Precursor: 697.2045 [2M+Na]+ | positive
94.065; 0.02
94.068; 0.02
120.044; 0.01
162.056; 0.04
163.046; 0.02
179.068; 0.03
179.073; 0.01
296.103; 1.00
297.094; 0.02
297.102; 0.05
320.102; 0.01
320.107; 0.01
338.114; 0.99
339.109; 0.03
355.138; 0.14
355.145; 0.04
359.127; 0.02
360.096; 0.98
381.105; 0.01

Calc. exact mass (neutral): 337.1063
Which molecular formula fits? C18H15N3O4
Structure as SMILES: N(C(=O)c1cccc(NC(C)=O)c1)c1ccc2c(c1)C(=O)N(C)C2=O
Instrument: Bruker timsTOF Pro 2
CE: 20/40/60 eV combined
CCS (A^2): 256.7
